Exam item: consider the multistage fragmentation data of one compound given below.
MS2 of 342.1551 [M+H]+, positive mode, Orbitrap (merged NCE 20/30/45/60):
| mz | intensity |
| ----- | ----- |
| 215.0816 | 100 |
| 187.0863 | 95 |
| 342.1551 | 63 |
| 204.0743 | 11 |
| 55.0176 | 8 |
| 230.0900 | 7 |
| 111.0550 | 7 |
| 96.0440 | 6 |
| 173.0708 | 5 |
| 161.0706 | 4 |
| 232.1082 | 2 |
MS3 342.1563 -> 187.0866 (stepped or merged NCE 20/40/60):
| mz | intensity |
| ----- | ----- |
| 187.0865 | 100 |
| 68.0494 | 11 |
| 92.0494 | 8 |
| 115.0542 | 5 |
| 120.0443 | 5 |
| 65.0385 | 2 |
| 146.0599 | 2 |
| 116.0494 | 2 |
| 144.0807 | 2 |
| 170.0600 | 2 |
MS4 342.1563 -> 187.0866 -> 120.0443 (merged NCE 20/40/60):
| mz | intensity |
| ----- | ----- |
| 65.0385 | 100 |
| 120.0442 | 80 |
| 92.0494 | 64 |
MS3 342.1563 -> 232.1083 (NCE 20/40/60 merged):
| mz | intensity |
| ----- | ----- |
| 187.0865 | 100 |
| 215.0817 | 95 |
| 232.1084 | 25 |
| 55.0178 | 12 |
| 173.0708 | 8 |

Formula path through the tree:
C17H20N5O3+ -(C6H9N3O2)-> C11H11N2O+
C17H20N5O3+ -(C5H6N2O)-> C12H14N3O2+
FORMULA	C17H19N5O3
SMILES	C(=O)(CCCc1nc(=O)c2ccccc2[nH]1)NCCc1nc(C)no1
